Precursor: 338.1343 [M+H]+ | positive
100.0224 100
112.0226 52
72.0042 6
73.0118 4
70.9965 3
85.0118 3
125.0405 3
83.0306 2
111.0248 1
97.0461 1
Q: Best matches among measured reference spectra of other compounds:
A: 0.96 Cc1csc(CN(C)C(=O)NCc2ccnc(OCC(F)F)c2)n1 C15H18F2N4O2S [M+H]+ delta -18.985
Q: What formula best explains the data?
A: C16H20FN3O2S
Q: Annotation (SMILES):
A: Cc1csc(CN(C)C(=O)NC(C)COc2ccccc2F)n1
Q: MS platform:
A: Bruker timsTOF Pro 2
Q: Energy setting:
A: 60 eV
Q: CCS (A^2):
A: 175.7
